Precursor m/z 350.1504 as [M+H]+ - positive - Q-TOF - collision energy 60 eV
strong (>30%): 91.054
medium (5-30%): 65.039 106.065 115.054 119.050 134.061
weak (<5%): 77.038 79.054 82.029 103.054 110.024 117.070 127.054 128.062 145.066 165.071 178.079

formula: C20H19N3O3
smiles: Cc1ncoc1C(=O)N(Cc1ccccc1)Cc1cccc(C(N)=O)c1
